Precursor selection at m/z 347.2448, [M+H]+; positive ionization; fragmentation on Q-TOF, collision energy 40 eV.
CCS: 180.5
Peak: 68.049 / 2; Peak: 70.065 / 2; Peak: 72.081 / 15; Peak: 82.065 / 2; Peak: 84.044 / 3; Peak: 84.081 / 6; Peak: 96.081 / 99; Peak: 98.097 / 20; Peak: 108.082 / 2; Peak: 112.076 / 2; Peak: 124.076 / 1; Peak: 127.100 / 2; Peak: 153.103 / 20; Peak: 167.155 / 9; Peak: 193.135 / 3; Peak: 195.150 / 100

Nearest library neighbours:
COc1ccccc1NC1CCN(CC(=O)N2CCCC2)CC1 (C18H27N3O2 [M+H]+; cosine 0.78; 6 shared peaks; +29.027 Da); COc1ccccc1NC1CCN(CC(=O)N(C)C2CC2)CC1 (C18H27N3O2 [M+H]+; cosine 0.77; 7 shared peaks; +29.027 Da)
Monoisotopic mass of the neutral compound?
346.2369
Neutral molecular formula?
C19H30N4O2
Identify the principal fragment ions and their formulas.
195.150 C11H19N2O+, 167.155 C10H19N2+, 153.103 C8H13N2O+, 98.097 C6H12N+, 96.081 C6H10N+, 84.081 C5H10N+, 84.044 C4H6NO+, 72.081 C4H10N+
Hydrogen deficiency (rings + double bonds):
7
Which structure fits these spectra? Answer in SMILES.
CC(C)N1CCC(N2CCC(Oc3ccnc(CN(C)C)c3)C2)C1=O
